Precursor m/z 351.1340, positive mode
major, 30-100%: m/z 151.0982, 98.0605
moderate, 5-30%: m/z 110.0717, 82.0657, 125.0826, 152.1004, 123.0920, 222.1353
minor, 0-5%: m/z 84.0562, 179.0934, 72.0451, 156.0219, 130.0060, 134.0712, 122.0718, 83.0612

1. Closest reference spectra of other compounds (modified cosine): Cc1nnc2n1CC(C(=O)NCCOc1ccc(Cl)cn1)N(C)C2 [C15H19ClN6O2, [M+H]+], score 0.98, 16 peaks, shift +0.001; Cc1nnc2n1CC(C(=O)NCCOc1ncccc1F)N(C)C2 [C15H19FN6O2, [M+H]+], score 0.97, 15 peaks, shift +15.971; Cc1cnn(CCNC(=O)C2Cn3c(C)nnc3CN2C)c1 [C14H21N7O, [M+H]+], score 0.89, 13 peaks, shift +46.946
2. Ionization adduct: [M+H]+
3. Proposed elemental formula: C15H19ClN6O2
4. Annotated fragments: 151.0982 C7H11N4+; 125.0826 C5H9N4+; 110.0717 C5H8N3+; 98.0605 C5H8NO+; 82.0657 C5H8N+
5. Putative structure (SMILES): Cc1nnc2n1CC(C(=O)NCCOc1ncccc1Cl)N(C)C2
6. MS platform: Bruker timsTOF Pro 2
7. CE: 40 eV
8. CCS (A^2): 174.7
